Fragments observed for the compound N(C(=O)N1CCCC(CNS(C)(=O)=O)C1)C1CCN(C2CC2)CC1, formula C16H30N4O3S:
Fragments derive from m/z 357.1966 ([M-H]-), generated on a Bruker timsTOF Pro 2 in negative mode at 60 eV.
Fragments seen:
Masse 191.086 Int. 100 (C7H15N2O2S-), Masse 63.963 Int. 23 (O2S-), Masse 93.997 Int. 20 (CH4NO2S-), Masse 78.986 Int. 17 (CH3O2S-), Masse 91.981 Int. 13 (CH2NO2S-), Masse 176.062 Int. 12 (C6H12N2O2S-), Masse 78.974 Int. 10 (HNO2S-), Masse 64.972 Int. 5 (HO2S-)
CCS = 186.7
